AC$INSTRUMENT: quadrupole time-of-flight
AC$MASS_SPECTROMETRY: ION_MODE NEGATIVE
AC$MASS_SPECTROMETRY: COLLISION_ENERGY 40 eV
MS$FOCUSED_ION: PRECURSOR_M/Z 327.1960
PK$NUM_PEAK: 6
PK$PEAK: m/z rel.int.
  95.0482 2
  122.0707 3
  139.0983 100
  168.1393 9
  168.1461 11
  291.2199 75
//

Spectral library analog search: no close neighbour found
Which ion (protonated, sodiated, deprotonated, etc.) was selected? [M+Cl]-
Mass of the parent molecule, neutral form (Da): 292.2263
Anyone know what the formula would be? C16H28N4O
Ring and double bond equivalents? 5
Detected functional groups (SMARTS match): amide
Give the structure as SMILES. Cc1nc(CCCNC(=O)C2CCC(C(C)C)CC2)n[nH]1
